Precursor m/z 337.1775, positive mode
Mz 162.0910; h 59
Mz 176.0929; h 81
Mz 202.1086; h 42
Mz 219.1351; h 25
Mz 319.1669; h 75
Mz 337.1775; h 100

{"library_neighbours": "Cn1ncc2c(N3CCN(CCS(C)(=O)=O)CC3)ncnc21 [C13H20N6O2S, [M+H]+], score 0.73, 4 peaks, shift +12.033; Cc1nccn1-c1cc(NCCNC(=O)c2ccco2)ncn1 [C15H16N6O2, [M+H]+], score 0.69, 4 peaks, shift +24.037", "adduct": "[M+H]+", "candidate_formulas": "C20H23F3O (+0.4 ppm), C15H29FN2OS2 (-0.9 ppm), C18H20N6O (+1.1 ppm), C14H25FN2O6 (+1.7 ppm), C18H28N2S2 (+2.5 ppm); 21 CHNOPSFCl formulas within 5 ppm", "formula": "C18H20N6O", "smiles": "Cc1nc(NCCNC(=O)Cc2ccccc2)cc(-n2cccn2)n1", "instrument": "Orbitrap ID-X", "collision_energy": "NCE 30%"}
